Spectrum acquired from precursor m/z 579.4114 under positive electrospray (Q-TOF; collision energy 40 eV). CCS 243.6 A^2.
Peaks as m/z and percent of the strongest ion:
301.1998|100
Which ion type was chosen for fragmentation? [2M+Na]+. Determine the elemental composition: C15H26N4O. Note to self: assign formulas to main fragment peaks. 301.1998 C15H26N4NaO+.
